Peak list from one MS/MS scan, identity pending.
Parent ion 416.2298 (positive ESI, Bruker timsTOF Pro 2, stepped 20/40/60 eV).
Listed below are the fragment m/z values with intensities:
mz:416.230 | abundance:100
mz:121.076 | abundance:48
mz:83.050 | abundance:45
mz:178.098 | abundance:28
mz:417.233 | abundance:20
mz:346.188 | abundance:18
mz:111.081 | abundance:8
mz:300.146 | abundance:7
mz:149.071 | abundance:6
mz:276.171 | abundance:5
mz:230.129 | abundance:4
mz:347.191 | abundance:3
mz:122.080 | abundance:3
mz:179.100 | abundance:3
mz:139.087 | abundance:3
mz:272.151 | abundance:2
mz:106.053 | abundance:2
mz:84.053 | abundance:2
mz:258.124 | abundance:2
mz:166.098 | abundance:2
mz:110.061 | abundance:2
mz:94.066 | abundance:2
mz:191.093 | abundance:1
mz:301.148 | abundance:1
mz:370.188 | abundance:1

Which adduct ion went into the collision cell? [M+H]+. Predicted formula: C21H29N5O4. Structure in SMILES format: n1ccc(N(C)C)cc1C(=O)N1CCC(OCC)(c2nc(C3CCCO3)no2)CC1.
